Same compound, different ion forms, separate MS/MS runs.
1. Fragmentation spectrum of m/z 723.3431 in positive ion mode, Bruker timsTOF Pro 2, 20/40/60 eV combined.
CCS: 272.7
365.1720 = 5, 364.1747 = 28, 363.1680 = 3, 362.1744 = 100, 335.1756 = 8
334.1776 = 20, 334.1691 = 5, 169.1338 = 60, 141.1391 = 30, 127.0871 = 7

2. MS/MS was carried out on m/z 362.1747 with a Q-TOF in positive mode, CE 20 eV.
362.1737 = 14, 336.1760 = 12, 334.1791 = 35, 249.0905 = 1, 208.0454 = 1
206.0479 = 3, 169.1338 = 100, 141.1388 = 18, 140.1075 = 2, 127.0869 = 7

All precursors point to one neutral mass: 361.1679 from 723.3431 as [2M+H]+; 361.1674 from 362.1747 as [M+H]+.
1. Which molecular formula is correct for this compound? C18H24ClN5O
2. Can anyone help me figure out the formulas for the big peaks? from the [2M+H]+ precursor, 362.1744 C18H25ClN5O+, 169.1338 C9H17N2O+, 141.1391 C8H17N2+, 127.0871 C6H11N2O+
3. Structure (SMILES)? CCCC1(C)C(=O)NCCN1Cc1nnc(-c2ccc(Cl)cc2)n1C
